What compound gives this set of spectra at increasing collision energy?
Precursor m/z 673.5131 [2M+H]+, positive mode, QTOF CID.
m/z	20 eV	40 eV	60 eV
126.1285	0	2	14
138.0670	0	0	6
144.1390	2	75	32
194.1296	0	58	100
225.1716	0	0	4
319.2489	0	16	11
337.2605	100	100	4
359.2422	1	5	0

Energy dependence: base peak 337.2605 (C18H33N4O2+) at low CE -> 194.1296 (C10H16N3O+) at high CE.
Question: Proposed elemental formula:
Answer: C18H32N4O2
Question: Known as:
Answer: 3-[5-ethyl-1-(2-methylpropyl)-1H-pyrazol-4-yl]-1-[(2-hydroxycyclohexyl)methyl]-1-methylurea
Question: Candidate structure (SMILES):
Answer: CCc1c(NC(=O)N(C)CC2CCCCC2O)cnn1CC(C)C
